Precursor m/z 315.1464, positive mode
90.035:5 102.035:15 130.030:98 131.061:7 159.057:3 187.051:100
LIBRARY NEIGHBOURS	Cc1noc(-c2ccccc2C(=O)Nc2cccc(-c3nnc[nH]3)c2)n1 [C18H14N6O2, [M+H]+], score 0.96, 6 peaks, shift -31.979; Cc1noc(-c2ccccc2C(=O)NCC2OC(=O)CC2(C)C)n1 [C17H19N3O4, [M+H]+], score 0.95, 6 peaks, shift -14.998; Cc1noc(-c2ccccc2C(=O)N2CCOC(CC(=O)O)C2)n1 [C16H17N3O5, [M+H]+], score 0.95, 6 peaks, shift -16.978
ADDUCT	[M+H]+
CANDIDATE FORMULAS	C16H18N4O3 (+3.9 ppm), C11H19ClN8O (+6.6 ppm), C13H22N4O3S (-6.8 ppm), C11H18F4N4O2 (+8.1 ppm), C13H19F5N2O (-8.4 ppm); 40 CHNOPSFCl formulas within 10 ppm
FORMULA	C16H18N4O3
PRECURSOR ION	C16H19N4O3+
FRAGMENTS	187.051 C10H7N2O2+; 131.061 C8H7N2+; 130.030 C8H4NO+; 102.035 C7H4N+; 90.035 C6H4N+
RDBE	10
GROUPS	amide, lactam, benzene ring
SMILES	Cc1noc(-c2ccccc2C(=O)NC2CCCCNC2=O)n1
INSTRUMENT	Bruker timsTOF Pro 2
COLLISION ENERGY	40 eV
